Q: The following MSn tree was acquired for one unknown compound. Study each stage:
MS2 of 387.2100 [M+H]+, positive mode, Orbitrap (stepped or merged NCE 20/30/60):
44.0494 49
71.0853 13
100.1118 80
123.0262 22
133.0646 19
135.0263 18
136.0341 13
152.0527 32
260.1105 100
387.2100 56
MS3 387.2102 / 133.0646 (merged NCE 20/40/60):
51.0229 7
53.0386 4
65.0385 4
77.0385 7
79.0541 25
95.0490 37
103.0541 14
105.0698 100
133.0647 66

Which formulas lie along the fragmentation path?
C22H31N2O2S+, minus C13H22N2OS gives C9H9O+
Question: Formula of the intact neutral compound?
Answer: C22H30N2O2S
Question: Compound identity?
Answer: RU-SKI 43
Question: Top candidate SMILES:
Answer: CCC(C)CNCC(=O)N1CCc2sccc2C1COc1cccc(C)c1
